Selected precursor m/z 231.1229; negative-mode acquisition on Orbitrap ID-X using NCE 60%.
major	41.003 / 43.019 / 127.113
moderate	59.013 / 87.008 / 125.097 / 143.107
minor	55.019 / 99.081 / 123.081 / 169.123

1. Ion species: [M-H]-
2. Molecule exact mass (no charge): 232.1311
3. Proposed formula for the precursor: C11H19O5-
4. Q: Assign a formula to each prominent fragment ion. 143.107 C8H15O2-; 127.113 C8H15O-; 125.097 C8H13O-; 87.008 C3H3O3-; 59.013 C2H3O2-; 55.019 C3H3O-; 43.019 C2H3O-; 41.003 C2HO-
5. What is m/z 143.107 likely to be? C8H15O2-
6. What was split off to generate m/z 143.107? C3H4O3
7. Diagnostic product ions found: 59.013 = acetate or sugar cross-ring ion
8. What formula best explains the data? C11H20O5
9. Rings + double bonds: 2
10. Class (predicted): Medium-chain hydroxy acids and derivatives
11. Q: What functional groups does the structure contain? carboxylic acid; alcohol
12. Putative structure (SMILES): CCCCCCC(C(=O)O)C(O)CC(=O)O
